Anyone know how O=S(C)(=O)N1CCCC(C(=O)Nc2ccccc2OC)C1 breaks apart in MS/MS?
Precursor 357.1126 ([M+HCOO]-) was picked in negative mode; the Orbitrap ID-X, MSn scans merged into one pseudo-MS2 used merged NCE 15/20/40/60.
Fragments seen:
- 30-100%: 122.0612 [C7H8NO-]; 233.1295 [C13H17N2O2-]; 311.1069 [C14H19N2O4S-]
- 5-30%: 78.9859 [CH3O2S-]; 83.0502 [C5H7O-]; 107.0378 [C6H5NO-]; 120.0125 [C3H6NO2S-]; 134.0249 [C7H4NO2-]
